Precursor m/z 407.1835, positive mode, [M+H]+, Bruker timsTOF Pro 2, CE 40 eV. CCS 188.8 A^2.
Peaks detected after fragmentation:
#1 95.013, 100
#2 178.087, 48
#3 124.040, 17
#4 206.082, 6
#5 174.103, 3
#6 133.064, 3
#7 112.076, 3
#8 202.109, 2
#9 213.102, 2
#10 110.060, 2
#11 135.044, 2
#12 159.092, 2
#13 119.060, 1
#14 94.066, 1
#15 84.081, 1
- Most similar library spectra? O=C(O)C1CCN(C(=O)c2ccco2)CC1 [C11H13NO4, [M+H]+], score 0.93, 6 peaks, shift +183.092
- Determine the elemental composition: C21H22N6O3
- SMILES: O=C(Nc1cccc(-c2nnnn2C2CC2)c1)C1CCN(C(=O)c2ccco2)CC1
